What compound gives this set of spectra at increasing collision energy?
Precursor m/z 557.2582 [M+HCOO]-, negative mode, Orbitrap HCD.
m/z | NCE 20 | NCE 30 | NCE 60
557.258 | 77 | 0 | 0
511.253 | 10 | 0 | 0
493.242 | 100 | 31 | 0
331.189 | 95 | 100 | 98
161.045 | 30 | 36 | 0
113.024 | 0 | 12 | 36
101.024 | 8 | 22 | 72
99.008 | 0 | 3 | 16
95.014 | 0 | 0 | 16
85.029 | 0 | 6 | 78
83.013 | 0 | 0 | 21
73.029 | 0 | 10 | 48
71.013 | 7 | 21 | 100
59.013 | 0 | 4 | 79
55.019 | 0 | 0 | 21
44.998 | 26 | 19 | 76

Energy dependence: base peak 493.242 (C26H37O9-) at low CE -> 71.013 (C3H3O2-) at high CE.
1. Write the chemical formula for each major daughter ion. 511.253 C26H39O10-; 493.242 C26H37O9-; 331.189 C20H27O4-; 161.045 C6H9O5-; 113.024 C5H5O3-; 101.024 C4H5O3-; 99.008 C4H3O3-; 95.014 C5H3O2-
2. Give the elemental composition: C26H40O10
3. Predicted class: Carbohydrates and carbohydrate conjugates
4. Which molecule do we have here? 3-O-beta-D-Glucopyranosylandrographolide
5. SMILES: C=C1CCC2C(C)(CO)C(OC3OC(CO)C(O)C(O)C3O)CCC2(C)C1CC=C1C(=O)OCC1O
6. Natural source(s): Andrographis paniculata
